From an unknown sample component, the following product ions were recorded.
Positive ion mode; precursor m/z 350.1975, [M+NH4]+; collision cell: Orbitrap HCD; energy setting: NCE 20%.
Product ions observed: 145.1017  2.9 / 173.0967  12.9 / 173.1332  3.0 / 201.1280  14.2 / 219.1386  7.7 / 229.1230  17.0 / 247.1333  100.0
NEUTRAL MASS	332.1624
PRECURSOR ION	C19H28NO5+
FRAGMENTS	247.1333 C15H19O3+, 229.1230 C15H17O2+, 201.1280 C14H17O+
FORMULA	C19H24O5
RDBE	8
CLASS	Prenol lipids / Terpene lactones
NP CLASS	Terpenoids; Sesquiterpenoids
GROUPS	ester; lactone; ketone
SMILES	C1=CC(=O)C2(C)C1C(C)CC1OC(=O)C(C)C1C2OC(=O)C(=C)C
NAME	Arnicolide D
MAIN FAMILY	Asteraceae
